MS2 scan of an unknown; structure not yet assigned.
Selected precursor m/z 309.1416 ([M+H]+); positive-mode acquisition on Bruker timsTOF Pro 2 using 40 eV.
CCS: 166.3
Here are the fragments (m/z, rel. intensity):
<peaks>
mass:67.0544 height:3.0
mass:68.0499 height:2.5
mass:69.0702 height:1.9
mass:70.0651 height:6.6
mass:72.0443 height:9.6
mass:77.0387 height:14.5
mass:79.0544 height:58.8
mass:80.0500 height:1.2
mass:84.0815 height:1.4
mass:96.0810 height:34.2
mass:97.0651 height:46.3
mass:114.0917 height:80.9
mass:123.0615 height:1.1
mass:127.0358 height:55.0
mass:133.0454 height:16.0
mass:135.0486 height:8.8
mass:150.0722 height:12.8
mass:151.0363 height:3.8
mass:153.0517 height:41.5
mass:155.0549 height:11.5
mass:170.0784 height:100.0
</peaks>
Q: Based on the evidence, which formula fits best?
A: C16H18F2N2O2
Q: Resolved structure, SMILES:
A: O=C(NC1CC2CCC1O2)NC1CC1c1c(F)cccc1F
Q: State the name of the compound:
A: 3-[2-(2,6-difluorophenyl)cyclopropyl]-1-{7-oxabicyclo[2.2.1]heptan-2-yl}urea
